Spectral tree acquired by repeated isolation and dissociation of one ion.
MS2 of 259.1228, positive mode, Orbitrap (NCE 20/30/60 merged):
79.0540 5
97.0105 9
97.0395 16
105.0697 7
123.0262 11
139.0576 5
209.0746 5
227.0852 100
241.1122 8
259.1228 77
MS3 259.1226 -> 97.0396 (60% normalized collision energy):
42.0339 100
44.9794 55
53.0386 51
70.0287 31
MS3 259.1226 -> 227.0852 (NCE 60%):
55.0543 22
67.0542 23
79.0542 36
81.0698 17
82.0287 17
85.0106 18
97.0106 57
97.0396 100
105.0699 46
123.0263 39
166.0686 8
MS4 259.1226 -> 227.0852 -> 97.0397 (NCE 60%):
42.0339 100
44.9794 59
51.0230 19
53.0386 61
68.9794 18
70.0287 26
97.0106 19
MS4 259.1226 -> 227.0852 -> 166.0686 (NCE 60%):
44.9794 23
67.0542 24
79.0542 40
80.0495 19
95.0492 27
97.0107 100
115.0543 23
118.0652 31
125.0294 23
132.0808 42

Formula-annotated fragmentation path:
C10H19N4O2S+ -(C6H14N2OS)-> C4H5N2O+
C10H19N4O2S+ -(H4N2)-> C10H15N2O2S+ -(C6H10OS)-> C4H5N2O+
C10H19N4O2S+ -(H4N2)-> C10H15N2O2S+ -(CH3NO2)-> C9H12NS+
adduct	[M+H]+
formula	C10H18N4O2S
class	Organoheterocyclic compounds > Biotin and derivatives
name	Biotin hydrazide
smiles	NNC(=O)CCCCC1SCC2NC(=O)NC21
